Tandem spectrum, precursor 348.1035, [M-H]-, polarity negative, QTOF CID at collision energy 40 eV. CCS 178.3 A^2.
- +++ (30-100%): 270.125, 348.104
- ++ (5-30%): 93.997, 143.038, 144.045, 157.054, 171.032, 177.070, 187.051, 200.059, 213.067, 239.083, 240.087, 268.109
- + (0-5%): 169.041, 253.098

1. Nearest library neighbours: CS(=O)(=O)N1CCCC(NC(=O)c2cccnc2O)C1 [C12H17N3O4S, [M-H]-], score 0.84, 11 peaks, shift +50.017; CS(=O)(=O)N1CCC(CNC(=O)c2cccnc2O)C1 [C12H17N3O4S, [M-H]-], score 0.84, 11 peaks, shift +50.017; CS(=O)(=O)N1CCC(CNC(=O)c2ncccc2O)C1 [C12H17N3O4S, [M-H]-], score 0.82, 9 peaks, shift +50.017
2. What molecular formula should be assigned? C16H19N3O4S
3. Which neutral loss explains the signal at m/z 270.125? CH2O2S
4. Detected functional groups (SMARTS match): amide, sulfonamide, benzene ring, pyridine, pyrrolidine
5. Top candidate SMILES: CS(=O)(=O)N1CCCC1CNC(=O)c1c[nH]c2ccccc2c1=O
